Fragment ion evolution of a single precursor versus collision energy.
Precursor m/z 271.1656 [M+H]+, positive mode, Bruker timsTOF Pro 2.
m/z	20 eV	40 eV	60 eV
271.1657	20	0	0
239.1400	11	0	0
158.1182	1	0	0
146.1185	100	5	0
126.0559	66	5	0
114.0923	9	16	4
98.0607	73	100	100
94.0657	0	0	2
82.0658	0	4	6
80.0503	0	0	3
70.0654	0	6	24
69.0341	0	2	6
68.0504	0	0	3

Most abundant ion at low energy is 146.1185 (C7H16NO2+); at high energy it is 98.0607 (C5H8NO+).
Question: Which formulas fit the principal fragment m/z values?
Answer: 239.1400 C12H19N2O3+, 146.1185 C7H16NO2+, 126.0559 C6H8NO2+, 114.0923 C6H12NO+, 98.0607 C5H8NO+, 70.0654 C4H8N+
Question: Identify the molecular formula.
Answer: C13H22N2O4
Question: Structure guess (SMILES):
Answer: C(OC)C1CC(OC)CN1C(=O)CN1CCCC1=O
Question: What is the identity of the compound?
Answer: 1-{2-[(2S,4S)-4-methoxy-2-(methoxymethyl)pyrrolidin-1-yl]-2-oxoethyl}pyrrolidin-2-one
